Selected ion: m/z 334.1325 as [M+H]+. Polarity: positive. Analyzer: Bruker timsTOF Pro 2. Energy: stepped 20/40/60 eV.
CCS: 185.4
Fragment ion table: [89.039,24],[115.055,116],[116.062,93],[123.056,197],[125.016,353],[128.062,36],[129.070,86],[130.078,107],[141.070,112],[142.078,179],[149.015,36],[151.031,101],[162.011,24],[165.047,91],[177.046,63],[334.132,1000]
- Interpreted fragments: 142.078 C11H10+, 125.016 C7H6Cl+, 123.056 C6H7N2O+
- What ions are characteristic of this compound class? 125.016 = chlorobenzyl
- Molecular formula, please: C17H20ClN3O2
- How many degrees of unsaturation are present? 9
- Identify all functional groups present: amide; alcohol; benzene ring; pyrrolidine; pyrazole; aryl chloride
- Proposed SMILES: Cc1cnn(C)c1C(=O)N1CC(CO)C(c2ccc(Cl)cc2)C1
